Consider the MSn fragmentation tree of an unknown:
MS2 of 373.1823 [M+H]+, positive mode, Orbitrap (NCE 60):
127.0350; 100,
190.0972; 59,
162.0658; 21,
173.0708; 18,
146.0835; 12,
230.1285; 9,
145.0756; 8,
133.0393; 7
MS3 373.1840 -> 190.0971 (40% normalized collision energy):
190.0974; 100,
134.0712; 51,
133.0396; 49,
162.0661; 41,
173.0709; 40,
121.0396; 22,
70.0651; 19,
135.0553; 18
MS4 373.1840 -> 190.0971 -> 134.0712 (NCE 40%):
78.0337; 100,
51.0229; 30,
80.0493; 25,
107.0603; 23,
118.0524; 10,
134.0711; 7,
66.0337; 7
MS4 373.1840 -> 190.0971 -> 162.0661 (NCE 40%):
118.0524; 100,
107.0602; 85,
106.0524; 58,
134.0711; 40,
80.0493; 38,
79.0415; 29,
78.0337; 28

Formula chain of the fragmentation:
C20H23F2N4O+ -(C10H11F2N)-> C10H12N3O+ -(C3H4O)-> C7H8N3+
C20H23F2N4O+ -(C10H11F2N)-> C10H12N3O+ -(C2H4)-> C8H8N3O+
Question: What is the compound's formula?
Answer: C20H22F2N4O
Question: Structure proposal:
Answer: O=C(NC1CC1)c1ccc(N2CCC(NCc3ccc(F)c(F)c3)C2)nc1
Question: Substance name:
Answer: N-CYCLOPROPYL-6-(3-{[(3,4-DIFLUOROPHENYL)METHYL]AMINO}PYRROLIDIN-1-YL)PYRIDINE-3-CARBOXAMIDE
